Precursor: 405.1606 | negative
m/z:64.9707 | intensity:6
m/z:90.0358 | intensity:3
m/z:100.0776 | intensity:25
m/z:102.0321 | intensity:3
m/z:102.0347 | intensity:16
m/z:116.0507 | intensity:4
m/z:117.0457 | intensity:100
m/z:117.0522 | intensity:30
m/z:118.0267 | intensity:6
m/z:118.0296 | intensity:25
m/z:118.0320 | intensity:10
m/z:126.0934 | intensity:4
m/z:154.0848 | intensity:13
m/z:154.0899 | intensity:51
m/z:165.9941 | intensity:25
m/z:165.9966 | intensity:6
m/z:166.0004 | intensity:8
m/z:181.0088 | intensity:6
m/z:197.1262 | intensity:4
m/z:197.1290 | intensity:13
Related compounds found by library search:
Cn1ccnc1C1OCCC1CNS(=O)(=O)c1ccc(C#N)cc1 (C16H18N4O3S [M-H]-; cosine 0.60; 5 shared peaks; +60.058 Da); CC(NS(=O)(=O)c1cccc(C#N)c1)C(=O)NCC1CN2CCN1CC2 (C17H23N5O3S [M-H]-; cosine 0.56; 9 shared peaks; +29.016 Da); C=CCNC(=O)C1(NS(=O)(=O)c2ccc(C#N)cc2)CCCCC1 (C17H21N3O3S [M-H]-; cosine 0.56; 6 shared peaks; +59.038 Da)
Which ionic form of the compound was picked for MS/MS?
[M-H]-
Candidate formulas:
C19H26N4O4S (+1.0 ppm), C14H30O13 (-1.9 ppm), C18H28ClF5O2 (-4.7 ppm), C15H26N4O9 (-5.2 ppm), C13H26ClF3N6O3 (-7.0 ppm); 138 CHNOPSFCl formulas within 10 ppm
Anyone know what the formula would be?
C19H26N4O4S
Best-matching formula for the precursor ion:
C19H25N4O4S-
Assign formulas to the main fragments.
197.1290 C10H17N2O2-; 118.0320 C4H8NOS-; 102.0347 C7H4N-; 100.0776 C5H10NO-; 64.9707 HO2S-
Suggested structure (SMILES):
CC(NC(=O)C(C)(C)C)C(=O)N1CCN(S(=O)(=O)c2ccc(C#N)cc2)CC1
Known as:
N-{1-[4-(4-cyanobenzenesulfonyl)piperazin-1-yl]-1-oxopropan-2-yl}-2,2-dimethylpropanamide
Instrument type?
Bruker timsTOF Pro 2
Which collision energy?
60 eV
Collision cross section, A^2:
190.7
